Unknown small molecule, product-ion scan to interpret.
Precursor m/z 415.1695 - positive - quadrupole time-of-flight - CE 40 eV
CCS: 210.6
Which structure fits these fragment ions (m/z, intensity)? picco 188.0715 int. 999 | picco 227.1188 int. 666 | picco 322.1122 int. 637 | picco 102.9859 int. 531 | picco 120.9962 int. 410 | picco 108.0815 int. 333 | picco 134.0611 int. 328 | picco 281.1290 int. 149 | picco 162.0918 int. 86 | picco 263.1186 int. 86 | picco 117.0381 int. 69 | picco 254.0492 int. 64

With [M+H]+ as the ion type, we get M = 415.1695 - 1.0073 = 414.1622.
formula_candidates=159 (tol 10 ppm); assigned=C22H26N2O4S; error=+2.2 ppm; rdbe=11
Working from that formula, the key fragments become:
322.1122 C16H20NO4S+, loss of C6H7N
281.1290 C17H17N2O2+, loss of C5H10O2S
227.1188 C14H15N2O+, loss of C8H12O3S
188.0715 C11H10NO2+, loss of C11H17NO2S
162.0918 C10H12NO+, loss of C12H15NO3S
134.0611 C8H8NO+, loss of C14H19NO3S
120.9962 C3H5O3S+, loss of C19H22N2O
108.0815 C7H10N+, loss of C15H17NO4S
102.9859 C3H3O2S+, loss of C19H24N2O2
Substructure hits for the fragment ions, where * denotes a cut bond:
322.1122 *C(=O)c1ccc(C)c(NC(=O)CCS(=O)(=O)C2CCCC2)c1
281.1290 *CCC(=O)Nc1cc(C(=O)Nc2ccccc2)ccc1C
227.1188 *Nc1cc(C(=O)Nc2ccccc2)ccc1C
188.0715 *CCC(=O)Nc1cc(C(*)=O)ccc1C
Our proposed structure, C(=O)(Nc1ccccc1)c1ccc(C)c(NC(=O)CCS(=O)(=O)C2CCCC2)c1, matches the formula C22H26N2O4S.
